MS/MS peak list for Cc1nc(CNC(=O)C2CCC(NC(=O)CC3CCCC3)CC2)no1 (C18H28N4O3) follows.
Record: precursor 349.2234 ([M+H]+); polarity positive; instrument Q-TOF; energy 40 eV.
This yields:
Strong: [126.0923 [C7H12NO+]]
Medium: [81.0708 [C6H9+], 83.0865 [C6H11+], 114.0671 [C4H8N3O+], 221.1404 [C11H17N4O+]]
Weak: [222.1293, 239.1506 [C11H19N4O2+]]
Ion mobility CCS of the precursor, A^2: 191.8
